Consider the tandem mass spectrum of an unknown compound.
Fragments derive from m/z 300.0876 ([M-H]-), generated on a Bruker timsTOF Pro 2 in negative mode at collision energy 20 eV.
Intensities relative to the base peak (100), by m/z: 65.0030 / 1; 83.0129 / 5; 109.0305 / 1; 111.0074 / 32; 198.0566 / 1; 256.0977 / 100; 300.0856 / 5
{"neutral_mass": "301.0950", "precursor_ion": "C16H14NO5-", "fragments": "256.0977 C15H14NO3-; 111.0074 C5H3O3-; 83.0129 C4H3O2-", "neutral_losses": "CO2 (carbon dioxide) to 256.0977", "formula": "C16H15NO5", "groups": "carboxylic acid, amide, benzene ring, morpholine, furan", "smiles": "O=C(O)c1coc(C(=O)N2CCOCC2c2ccccc2)c1"}
